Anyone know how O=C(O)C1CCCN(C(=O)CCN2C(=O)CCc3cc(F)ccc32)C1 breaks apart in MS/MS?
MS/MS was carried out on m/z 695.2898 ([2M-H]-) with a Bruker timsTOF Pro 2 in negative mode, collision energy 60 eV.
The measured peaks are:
High [above 30% of base peak]: 138.092 [C8H12NO-] 164.052 [C9H7FNO-] 182.082 [C9H12NO3-]
Mid [5-30%]: 128.071 [C6H10NO2-] 283.145 [C17H19N2O2-]
Low [below 5%]: 229.134 [C14H17N2O-]
Ion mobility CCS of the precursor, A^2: 247.1
